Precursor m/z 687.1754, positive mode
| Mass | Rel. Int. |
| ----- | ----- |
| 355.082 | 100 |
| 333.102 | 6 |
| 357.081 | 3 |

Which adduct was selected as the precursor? [2M+Na]+
neutral_monoisotopic_mass: 332.0928
Empirical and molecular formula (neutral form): C17H17ClN2O3
SMILES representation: NC(=O)C1CCCN(C(=O)c2ccc(-c3ccccc3Cl)o2)C1
Which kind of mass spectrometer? Bruker timsTOF Pro 2
Energy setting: 40 eV
CCS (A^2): 248.3
